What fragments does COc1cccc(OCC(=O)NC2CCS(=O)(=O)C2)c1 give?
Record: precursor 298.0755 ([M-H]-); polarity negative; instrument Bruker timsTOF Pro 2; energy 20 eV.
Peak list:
78.986,0.07 122.062,0.20 123.046,0.11 163.040,0.02 176.108,0.04 180.067,1.00 298.075,0.17
CCS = 168.2
